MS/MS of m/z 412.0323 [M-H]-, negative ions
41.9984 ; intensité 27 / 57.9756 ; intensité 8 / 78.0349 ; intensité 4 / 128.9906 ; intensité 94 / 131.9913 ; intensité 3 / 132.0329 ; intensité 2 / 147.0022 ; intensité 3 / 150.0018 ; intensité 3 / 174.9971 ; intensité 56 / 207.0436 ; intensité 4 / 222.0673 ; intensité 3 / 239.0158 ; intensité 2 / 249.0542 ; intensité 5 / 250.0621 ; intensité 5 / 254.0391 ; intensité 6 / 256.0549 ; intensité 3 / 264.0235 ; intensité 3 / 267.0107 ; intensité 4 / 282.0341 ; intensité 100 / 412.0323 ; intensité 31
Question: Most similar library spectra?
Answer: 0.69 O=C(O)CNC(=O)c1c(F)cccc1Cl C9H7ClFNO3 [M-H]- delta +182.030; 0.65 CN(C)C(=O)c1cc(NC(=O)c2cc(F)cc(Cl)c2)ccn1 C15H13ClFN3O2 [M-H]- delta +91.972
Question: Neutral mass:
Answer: 413.0401
Question: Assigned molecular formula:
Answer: C20H13ClFN3O2S
Question: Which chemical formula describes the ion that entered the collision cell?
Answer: C20H12ClFN3O2S-
Question: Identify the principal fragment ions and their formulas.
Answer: 282.0341 C14H8N3O2S-, 267.0107 C13H5N3O2S-, 250.0621 C14H8N3O2-, 249.0542 C14H7N3O2-, 147.0022 C7H3N2S-, 128.9906 C6H3ClF-, 78.0349 C5H4N-, 41.9984 CNO-
Question: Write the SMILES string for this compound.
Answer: CN1C(=O)c2cccnc2Sc2cc(NC(=O)c3c(F)cccc3Cl)ccc21
Question: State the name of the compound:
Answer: 2-chloro-6-fluoro-N-(6-methyl-5-oxo-5,6-dihydropyrido[2,3-b][1,5]benzothiazepin-9-yl)benzamide
Question: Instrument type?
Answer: Orbitrap ID-X, MSn scans merged into one pseudo-MS2
Question: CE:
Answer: merged NCE 20/30/40/60
